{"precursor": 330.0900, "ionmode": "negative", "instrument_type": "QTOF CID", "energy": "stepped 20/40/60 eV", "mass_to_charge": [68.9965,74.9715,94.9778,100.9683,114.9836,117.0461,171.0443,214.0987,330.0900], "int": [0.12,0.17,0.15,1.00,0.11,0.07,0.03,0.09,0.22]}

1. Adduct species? [M-H]-
2. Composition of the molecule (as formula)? C14H16F3N3OS
3. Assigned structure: c1cccc2c1nc(CNC(=O)CSC(F)(F)F)n2C(C)C
